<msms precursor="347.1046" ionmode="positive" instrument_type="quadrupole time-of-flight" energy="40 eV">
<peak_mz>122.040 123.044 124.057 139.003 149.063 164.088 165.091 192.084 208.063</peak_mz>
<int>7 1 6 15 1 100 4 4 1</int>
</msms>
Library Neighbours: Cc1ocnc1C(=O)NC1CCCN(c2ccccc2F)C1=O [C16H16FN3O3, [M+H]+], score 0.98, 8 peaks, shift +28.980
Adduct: [M+H]+
Formula: C17H15FN2O5
Precursor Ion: C17H16FN2O5+
Fragments: 192.084 C11H11FNO+, 164.088 C10H11FN+, 139.003 C6H3O4+, 124.057 C7H7FN+, 122.040 C7H5FN+
Smiles: O=C(O)c1ccc(C(=O)NC2CCCN(c3ccccc3F)C2=O)o1
Name: 5-{[1-(2-fluorophenyl)-2-oxopiperidin-3-yl]carbamoyl}furan-2-carboxylic acid
